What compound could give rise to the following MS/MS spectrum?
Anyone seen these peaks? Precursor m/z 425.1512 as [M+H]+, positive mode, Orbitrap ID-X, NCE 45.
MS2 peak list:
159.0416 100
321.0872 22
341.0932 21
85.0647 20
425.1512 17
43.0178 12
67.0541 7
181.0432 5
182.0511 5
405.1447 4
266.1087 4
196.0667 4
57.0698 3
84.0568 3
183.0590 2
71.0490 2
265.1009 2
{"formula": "C21H23F3N2O2S", "smiles": "C1CCCc2c(SCc3ccc(C(F)(F)F)cc3)nc(=O)n(CC3CCCO3)c21"}
